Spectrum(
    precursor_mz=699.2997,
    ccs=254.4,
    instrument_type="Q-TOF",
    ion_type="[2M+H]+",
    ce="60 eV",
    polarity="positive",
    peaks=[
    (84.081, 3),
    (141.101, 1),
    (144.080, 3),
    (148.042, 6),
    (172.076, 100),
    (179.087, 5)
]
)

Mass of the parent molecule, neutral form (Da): 349.1460
Which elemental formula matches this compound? C17H23N3O3S
Translate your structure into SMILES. [nH]1c(C(=O)N2CCC(S(=O)(=O)NC)CC2)cc2c(C)cc(C)cc12
